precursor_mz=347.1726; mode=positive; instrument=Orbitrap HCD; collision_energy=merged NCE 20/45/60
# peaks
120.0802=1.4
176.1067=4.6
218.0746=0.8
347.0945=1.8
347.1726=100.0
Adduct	[M+Na]+
Formula	C20H24N2O2
Groups	amide; benzene ring
Smiles	O=C(CC)N(CCN(C(=O)CC)c1ccccc1)c1ccccc1
Name	N-phenyl-N-[2-(propionylanilino)ethyl]propanamide
